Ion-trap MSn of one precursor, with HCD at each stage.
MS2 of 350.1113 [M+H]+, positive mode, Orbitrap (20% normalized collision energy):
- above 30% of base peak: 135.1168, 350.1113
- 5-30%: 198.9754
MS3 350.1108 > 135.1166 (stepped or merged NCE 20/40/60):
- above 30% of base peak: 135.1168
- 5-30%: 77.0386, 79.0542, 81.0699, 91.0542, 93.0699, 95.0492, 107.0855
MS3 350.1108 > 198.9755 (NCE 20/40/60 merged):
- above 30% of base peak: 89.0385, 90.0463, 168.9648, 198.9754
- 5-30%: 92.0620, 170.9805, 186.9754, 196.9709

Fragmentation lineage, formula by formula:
C18H25BrNO+ -(C8H10BrNO)-> C10H15+
C18H25BrNO+ -(C10H17N)-> C8H8BrO+
Q: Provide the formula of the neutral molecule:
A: C18H24BrNO
Q: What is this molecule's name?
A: ABMA
Q: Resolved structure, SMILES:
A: COc1ccc(Br)cc1CNC12CC3CC(CC(C3)C1)C2
